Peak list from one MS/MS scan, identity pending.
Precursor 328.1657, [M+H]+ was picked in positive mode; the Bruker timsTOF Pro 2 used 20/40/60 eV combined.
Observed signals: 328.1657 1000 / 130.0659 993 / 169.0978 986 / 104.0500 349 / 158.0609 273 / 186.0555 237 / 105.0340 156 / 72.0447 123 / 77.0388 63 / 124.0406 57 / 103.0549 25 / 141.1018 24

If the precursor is [M+H]+, then M = 328.1657 - 1.0073 = 327.1584 Da.
Tolerance 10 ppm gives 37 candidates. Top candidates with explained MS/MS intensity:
C18H21N3O3 +0.4 ppm, 99%
C11H21N9OS -1.7 ppm, 98%
C12H22N7O2P +3.6 ppm, 93%
C11H18FN9O2 +5.1 ppm, 93%
The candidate C18H21N3O3 wins on explained fragment intensity; error +0.4 ppm, RDBE 10.
With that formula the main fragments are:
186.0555 C11H8NO2+, loss of C7H14N2O
169.0978 C8H13N2O2+, loss of C10H9NO
158.0609 C10H8NO+, loss of C8H14N2O2
130.0659 C9H8N+, loss of C9H14N2O3
124.0406 C6H6NO2+, loss of C12H16N2O
77.0388 C6H5+, loss of C12H17N3O3; phenyl
72.0447 C3H6NO+, loss of C15H16N2O2
Product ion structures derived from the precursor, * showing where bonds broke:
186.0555 *C(=O)c1oc(-c2ccccc2)nc1C
169.0978 *C(=O)N1CCC(C(=O)N(C)C)C1
158.0609 *c1oc(-c2ccccc2)nc1C
124.0406 *C(=O)C1CCN(C(*)=O)C1
The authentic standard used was N,N-dimethyl-1-(4-methyl-2-phenyl-1,3-oxazole-5-carbonyl)pyrrolidine-3-carboxamide, C18H21N3O3, SMILES c1ccccc1-c1nc(C)c(C(=O)N2CCC(C(=O)N(C)C)C2)o1.
